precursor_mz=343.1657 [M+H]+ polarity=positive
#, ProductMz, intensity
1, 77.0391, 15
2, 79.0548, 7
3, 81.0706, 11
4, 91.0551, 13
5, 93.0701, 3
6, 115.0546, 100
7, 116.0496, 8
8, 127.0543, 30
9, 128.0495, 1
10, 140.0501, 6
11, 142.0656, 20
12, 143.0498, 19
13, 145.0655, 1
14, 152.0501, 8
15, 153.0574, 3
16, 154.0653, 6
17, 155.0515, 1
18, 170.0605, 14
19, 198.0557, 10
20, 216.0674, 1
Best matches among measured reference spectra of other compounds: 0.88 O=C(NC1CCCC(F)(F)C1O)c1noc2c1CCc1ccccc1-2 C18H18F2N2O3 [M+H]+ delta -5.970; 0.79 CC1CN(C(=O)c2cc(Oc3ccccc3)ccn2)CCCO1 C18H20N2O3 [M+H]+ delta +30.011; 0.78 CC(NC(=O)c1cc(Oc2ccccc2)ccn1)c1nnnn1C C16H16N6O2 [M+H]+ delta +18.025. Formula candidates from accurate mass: C19H22N2O4 (+1.4 ppm), C14H28FO6P (-6.8 ppm), C15H28ClFO5 (-7.3 ppm), C16H32ClFS2 (-9.9 ppm); 58 CHNOPSFCl formulas within 10 ppm. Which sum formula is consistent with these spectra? C19H22N2O4. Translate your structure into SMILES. O=C(NC1(CCO)CCOCC1)c1noc2c1CCc1ccccc1-2. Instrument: Bruker timsTOF Pro 2. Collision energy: 60 eV.
